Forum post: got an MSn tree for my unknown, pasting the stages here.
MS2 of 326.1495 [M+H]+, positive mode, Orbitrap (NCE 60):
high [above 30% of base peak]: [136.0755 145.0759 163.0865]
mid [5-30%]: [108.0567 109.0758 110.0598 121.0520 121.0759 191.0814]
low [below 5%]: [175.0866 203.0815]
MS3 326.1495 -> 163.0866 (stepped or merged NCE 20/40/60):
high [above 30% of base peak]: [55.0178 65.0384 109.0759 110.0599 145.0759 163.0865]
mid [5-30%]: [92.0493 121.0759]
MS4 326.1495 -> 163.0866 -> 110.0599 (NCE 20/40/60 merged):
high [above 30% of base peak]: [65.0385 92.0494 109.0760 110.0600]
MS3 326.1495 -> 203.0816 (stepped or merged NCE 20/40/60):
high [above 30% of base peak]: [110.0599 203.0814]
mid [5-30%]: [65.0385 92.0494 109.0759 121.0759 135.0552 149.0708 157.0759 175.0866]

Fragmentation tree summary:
C18H20N3O3+ -(C9H9NO2)-> C9H11N2O+ -(C3H3N)-> C6H8NO+
C18H20N3O3+ -(C7H9NO)-> C11H11N2O2+
What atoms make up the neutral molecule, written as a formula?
C18H19N3O3
Compound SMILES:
Cc1ccnc(NC(=O)C2CC(=O)N(c3ccc(OC)cc3)C2)c1
